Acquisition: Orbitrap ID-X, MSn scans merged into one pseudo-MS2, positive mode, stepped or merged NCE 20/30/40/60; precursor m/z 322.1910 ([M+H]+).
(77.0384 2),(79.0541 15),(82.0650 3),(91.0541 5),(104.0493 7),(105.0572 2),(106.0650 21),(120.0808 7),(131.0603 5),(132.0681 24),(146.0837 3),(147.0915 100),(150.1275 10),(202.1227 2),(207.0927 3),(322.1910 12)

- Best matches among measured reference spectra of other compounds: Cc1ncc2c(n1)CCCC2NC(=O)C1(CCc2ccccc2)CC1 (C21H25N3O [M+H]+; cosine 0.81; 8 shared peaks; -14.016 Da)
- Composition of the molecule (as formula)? C20H23N3O
- Annotate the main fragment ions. 147.0915 C9H11N2+, 132.0681 C8H8N2+, 79.0541 C6H7+
- Structural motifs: urea; benzene ring; indole
- Connectivity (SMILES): CC(CCc1ccccc1)NC(=O)Nc1cn(C)c2ccccc12
